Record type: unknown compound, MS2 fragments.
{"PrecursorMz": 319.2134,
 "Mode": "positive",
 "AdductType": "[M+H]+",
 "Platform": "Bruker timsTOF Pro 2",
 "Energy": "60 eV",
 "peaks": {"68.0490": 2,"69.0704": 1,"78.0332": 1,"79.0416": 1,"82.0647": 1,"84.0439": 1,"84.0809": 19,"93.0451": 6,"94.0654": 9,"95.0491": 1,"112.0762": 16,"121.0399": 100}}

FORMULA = C17H26N4O2
GROUPS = amide, urea, pyridine, piperidine
SMILES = CC(C)C(C)NC(=O)C1CCN(C(=O)Nc2ccncc2)CC1
